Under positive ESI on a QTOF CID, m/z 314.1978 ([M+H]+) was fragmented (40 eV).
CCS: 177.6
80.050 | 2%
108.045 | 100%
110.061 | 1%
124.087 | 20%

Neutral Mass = 313.1903
Candidate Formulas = C17H23N5O (+0.8 ppm), C14H24FN5O2 (-2.8 ppm), C16H28ClN3O (-5.0 ppm), C12H29FN3O3P (-8.1 ppm), C14H27N5OS (-9.9 ppm); 18 CHNOPSFCl formulas within 10 ppm
Formula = C17H23N5O
Fragments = 124.087 C6H10N3+, 108.045 C6H6NO+
Smiles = Cn1ccc(C(=O)N2CCCCC2c2nnc3n2CCCC3)c1
